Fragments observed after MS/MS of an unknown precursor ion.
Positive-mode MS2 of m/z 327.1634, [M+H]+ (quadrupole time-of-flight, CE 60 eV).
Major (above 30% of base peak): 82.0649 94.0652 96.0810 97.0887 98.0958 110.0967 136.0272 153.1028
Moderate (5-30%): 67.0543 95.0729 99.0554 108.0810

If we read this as [M+H]+, the neutral should be 327.1634 - 1.0073 = 326.1561 Da.
Mass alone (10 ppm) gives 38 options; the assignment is C15H20F2N4O2, error +2.1 ppm, RDBE 7.
Assign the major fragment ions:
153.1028 C8H13N2O+, loss of C7H8F2N2O
110.0967 C7H12N+, loss of C8H9F2N3O2
97.0887 C6H11N+, loss of C9H10F2N3O2
96.0810 C6H10N+, loss of C9H11F2N3O2
82.0649 C5H8N+, loss of C10H13F2N3O2
Substructure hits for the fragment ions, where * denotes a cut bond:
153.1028 *C(=O)N1CC2CCN(C)C2C1
110.0967 *CC1CCN(C)C1C*
82.0649 *C1CCN(C)C1*
The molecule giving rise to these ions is CN1CCC2CN(C(=O)Nc3cccnc3OCC(F)F)CC21 (C15H20F2N4O2).
